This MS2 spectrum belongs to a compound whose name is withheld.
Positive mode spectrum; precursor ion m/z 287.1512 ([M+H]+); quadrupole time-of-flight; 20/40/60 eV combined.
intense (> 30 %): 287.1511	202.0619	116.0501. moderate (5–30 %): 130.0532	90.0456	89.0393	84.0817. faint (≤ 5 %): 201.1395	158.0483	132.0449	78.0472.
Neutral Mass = 286.1430
Precursor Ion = C15H19N4O2+
Neutral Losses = C5H11N (piperidine) to 202.0619
Diagnostic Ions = 84.0817 = tetrahydropyridinium (piperidine type)
Formula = C15H18N4O2
Smiles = NC(=O)c1nc(-c2cccc(CN3CCCCC3)c2)no1
